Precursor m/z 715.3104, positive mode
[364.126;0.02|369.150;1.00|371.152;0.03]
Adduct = [2M+Na]+
Formula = C18H20F2N4O
Instrument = Bruker timsTOF Pro 2
Collision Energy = stepped 20/40/60 eV
Ccs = 260.3
